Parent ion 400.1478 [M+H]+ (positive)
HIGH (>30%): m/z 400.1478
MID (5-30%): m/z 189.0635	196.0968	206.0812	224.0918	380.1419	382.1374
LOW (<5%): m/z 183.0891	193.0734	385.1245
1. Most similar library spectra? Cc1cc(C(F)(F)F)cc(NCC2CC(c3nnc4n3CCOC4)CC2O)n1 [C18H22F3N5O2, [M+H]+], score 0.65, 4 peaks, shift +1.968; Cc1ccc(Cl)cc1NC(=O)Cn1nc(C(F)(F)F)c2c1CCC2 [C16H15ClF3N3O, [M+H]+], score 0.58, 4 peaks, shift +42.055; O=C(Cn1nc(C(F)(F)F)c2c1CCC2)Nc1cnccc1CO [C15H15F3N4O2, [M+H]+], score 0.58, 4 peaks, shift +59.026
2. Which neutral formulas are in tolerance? C18H20F3N3O4 (-0.2 ppm), C14H30N3O4PS2 (-2.5 ppm), C15H30ClN3O3S2 (-3.0 ppm); 70 CHNOPSFCl formulas within 5 ppm
3. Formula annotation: C18H20F3N3O4
4. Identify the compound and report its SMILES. COc1cc(NC(=O)Cn2nc(C(F)(F)F)c3c2CCC3)cc(OC)c1OC
5. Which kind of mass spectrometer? Orbitrap ID-X
6. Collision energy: NCE 20%
